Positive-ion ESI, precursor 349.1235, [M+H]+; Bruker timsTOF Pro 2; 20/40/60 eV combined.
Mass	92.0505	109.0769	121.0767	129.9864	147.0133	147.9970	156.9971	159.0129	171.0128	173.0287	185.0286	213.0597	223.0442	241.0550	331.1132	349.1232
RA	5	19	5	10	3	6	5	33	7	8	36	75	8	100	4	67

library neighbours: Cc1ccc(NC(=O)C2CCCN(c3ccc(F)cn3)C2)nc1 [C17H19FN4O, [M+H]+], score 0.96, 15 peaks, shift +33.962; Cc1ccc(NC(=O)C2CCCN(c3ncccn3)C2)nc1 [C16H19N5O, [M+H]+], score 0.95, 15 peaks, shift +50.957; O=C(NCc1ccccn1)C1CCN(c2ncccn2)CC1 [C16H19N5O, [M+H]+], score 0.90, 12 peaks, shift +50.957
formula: C17H18ClFN4O
fragments: 241.0550 C11H11ClFN2O+; 213.0597 C10H11ClFN2+; 185.0286 C8H7ClFN2+
rdbe: 10
smiles: C1C(C(=O)Nc2ccc(C)cn2)CCCN1c1ncc(Cl)cc1F
